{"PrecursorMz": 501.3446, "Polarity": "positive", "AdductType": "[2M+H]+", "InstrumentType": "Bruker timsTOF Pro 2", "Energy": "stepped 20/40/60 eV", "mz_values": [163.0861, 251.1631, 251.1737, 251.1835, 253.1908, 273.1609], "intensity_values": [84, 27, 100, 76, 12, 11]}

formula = C14H22N2O2
precursor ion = C28H45N4O4+
rdbe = 5
smiles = C(OC(=O)c1nc(C)n2c1CCCC2)C(C)(C)C
name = 2,2-dimethylpropyl 3-methyl-5H,6H,7H,8H-imidazo[1,5-a]pyridine-1-carboxylate
